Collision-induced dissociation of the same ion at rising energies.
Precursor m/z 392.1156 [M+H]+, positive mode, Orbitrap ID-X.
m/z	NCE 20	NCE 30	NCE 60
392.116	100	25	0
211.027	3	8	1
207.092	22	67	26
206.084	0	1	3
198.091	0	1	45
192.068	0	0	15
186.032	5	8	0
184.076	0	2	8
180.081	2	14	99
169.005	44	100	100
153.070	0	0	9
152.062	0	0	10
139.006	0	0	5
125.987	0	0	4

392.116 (C22H19ClN3O2+) rules the low-energy spectrum, and 169.005 (C8H6ClO2+) rules the high-energy one.
formula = C22H18ClN3O2
name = 5-chloro-2-methoxy-N'-[(9-methyl-9H-carbazol-3-yl)methylene]benzohydrazide
smiles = COc1ccc(Cl)cc1C(=O)NN=Cc1ccc2c(c1)c1ccccc1n2C
